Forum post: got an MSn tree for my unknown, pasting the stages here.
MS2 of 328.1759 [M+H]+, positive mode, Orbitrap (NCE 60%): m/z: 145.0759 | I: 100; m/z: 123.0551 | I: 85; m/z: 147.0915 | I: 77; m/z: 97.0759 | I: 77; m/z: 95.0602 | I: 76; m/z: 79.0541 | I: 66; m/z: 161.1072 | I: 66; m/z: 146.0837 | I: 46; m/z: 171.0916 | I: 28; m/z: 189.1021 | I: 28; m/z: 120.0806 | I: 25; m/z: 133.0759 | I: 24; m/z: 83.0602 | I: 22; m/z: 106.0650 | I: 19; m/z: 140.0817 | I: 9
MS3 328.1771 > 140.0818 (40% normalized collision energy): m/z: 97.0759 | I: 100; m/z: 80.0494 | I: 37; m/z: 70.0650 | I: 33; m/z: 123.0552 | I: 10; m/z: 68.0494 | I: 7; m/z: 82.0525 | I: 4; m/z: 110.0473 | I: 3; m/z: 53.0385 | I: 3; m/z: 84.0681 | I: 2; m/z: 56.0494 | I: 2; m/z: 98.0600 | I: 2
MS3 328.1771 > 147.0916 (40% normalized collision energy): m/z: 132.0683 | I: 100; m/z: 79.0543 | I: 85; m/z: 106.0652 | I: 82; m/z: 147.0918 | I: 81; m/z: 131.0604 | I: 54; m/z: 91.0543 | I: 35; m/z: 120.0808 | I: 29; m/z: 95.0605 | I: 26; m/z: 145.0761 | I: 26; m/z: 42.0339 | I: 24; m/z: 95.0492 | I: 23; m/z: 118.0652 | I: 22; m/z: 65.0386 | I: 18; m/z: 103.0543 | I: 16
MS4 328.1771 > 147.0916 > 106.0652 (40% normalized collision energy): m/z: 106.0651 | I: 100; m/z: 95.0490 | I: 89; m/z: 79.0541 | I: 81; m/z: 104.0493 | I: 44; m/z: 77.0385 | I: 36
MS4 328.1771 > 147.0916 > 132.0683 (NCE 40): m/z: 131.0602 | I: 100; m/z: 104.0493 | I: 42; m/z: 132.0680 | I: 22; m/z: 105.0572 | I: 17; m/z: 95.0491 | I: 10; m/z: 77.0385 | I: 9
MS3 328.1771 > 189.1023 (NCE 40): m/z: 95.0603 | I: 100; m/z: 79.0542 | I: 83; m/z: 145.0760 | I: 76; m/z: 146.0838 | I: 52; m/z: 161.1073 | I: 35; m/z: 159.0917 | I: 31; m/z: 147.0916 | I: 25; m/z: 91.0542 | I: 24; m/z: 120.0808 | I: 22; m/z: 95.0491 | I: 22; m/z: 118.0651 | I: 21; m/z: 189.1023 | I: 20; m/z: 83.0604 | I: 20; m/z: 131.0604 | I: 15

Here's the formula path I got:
C17H22N5O2+ -(C11H12N2O)-> C6H10N3O+
C17H22N5O2+ -(C8H11N3O2)-> C9H11N2+ -(C2H3N)-> C7H8N+
C17H22N5O2+ -(C8H11N3O2)-> C9H11N2+ -(CH3)-> C8H8N2+
C17H22N5O2+ -(C6H9N3O)-> C11H13N2O+
Formula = C17H21N5O2
Smiles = Cn1nccc1C12CCC(C1)C2C(=O)NCCc1cnc(=O)[nH]c1
